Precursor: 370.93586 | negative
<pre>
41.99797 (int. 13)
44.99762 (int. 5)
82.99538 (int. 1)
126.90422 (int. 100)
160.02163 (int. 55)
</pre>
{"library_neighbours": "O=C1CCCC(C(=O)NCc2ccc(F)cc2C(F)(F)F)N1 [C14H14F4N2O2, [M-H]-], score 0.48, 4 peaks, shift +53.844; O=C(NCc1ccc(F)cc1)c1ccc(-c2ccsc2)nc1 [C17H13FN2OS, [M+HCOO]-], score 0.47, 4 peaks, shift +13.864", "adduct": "[M-H]-", "formula": "C12H9IN2O2S", "fragments": "41.99797 CNO-", "smiles": "O=C(NNC(=O)c1ccccc1I)c1cccs1", "instrument": "Orbitrap ID-X", "collision_energy": "NCE 60"}
